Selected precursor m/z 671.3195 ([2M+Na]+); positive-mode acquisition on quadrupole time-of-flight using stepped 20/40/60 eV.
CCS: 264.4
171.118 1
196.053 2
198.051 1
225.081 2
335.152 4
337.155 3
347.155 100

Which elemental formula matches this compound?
C17H22F2N2O2
What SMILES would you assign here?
c1cc(C(=O)NCC(=O)N2CCC2C(F)F)ccc1C(C)(C)C
